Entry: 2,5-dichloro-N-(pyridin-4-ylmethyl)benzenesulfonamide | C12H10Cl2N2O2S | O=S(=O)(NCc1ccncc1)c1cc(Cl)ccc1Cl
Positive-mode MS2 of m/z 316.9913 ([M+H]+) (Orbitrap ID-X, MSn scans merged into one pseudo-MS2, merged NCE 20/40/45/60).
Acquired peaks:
107.060,100 <C6H7N2+>|316.991,68 <C12H11Cl2N2O2S+>|80.049,65 <C5H6N+>|53.039,20|79.041,3 <C5H5N+>|96.044,3
